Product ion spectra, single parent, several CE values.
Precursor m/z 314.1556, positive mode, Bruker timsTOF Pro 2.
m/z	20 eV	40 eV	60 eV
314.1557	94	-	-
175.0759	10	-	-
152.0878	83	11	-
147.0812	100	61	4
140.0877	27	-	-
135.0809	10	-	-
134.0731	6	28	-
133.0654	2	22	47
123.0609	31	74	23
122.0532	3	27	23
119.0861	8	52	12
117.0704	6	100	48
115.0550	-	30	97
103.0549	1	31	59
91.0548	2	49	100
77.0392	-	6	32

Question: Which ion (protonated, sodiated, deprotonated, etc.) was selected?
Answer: [M+H]+
Question: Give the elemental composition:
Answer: C19H20FNO2
Question: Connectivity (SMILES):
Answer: O=C(COc1ccc2c(c1)CCC2)NCCc1cccc(F)c1
